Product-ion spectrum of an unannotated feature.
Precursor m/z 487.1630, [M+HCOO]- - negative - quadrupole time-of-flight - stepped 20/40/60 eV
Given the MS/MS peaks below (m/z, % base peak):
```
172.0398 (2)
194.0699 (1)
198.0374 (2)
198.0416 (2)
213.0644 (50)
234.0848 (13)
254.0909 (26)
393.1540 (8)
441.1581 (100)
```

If [M+HCOO]- is correct, the neutral compound is 487.1630 - 44.9982 = 442.1648 Da.
formula_candidates=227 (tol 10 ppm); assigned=C20H25F3N4O2S; error=-0.5 ppm; rdbe=9
Fragment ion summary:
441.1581 C20H24F3N4O2S-, loss of formic acid from the adduct (CH2O2)
254.0909 C12H11F3N3-, loss of C9H15NO4S
234.0848 C12H10F2N3-, loss of C9H16FNO4S
What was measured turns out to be CSC1(CNC(=O)Cc2c(C)nn(-c3ccc(C(F)(F)F)cn3)c2C)CCOCC1, i.e. C20H25F3N4O2S.
